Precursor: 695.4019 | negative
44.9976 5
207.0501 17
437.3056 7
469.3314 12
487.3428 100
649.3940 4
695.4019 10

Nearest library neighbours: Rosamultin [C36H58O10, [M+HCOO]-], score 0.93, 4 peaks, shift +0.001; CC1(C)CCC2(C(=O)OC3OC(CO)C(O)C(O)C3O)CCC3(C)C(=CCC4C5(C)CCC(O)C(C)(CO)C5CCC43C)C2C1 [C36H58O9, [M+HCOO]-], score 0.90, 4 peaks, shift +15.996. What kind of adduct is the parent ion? [M+HCOO]-. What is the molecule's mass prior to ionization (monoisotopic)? 650.4030. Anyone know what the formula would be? C36H58O10. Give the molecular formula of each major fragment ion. 487.3428 C30H47O5-, 469.3314 C30H45O4-, 437.3056 C29H41O3-, 207.0501 C7H11O7-, 44.9976 CHO2-. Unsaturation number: 8. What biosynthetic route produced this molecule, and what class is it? Terpenoids / Triterpenoids / Ursane and Taraxastane triterpenoids. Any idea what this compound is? Pedunculoside. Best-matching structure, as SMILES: CC1CCC2(C(=O)OC3OC(CO)C(O)C(O)C3O)CCC3(C)C(=CCC4C5(C)CCC(O)C(C)(CO)C5CCC43C)C2C1(C)O. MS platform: Orbitrap ID-X. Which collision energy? merged NCE 20/30/60.
